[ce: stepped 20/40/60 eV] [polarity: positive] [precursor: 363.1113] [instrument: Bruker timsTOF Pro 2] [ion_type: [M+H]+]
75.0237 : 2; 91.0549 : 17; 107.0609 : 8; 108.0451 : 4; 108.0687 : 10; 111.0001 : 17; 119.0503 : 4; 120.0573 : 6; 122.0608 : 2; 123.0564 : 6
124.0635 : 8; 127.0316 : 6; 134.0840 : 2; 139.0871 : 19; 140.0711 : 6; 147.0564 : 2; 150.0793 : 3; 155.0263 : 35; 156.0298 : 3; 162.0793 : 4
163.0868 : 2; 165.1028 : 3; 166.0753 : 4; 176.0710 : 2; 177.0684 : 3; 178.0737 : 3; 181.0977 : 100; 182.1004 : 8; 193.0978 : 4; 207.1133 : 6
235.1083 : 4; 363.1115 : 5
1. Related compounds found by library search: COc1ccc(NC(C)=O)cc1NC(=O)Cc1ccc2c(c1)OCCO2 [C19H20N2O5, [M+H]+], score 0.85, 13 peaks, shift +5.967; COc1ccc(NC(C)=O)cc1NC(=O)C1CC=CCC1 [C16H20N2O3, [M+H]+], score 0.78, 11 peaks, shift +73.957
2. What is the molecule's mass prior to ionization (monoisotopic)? 362.1033
3. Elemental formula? C18H19ClN2O4
4. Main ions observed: 207.1133 C11H15N2O2+; 181.0977 C9H13N2O2+; 155.0263 C8H8ClO+; 139.0871 C7H11N2O+; 111.0001 C6H4Cl+; 108.0687 C6H8N2+; 107.0609 C6H7N2+; 91.0549 C7H7+
5. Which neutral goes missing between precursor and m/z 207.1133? C7H5ClO2
6. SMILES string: COc1ccc(NC(C)=O)cc1NC(=O)C(C)Oc1cccc(Cl)c1
